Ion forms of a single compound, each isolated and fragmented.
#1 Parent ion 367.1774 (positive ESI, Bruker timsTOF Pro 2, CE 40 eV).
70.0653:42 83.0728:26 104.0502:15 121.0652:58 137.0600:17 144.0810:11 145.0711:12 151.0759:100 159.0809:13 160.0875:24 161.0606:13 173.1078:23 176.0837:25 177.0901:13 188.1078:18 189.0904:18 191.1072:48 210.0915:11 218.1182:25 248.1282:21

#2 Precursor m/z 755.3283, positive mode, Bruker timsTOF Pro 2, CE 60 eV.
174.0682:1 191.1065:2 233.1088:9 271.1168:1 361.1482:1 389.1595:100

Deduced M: 366.1701 from 367.1774 as [M+H]+, 366.1695 from 755.3283 as [2M+Na]+.
Q: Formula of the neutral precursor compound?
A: C20H22N4O3
Q: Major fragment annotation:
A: from the [M+H]+ precursor, 191.1072 C12H15O2+; 151.0759 C9H11O2+; 121.0652 C8H9O+; 83.0728 C5H9N+; 70.0653 C4H8N+
Q: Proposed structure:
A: COc1ccc(C2CCCN2C(=O)Cn2nnc3ccccc32)c(OC)c1
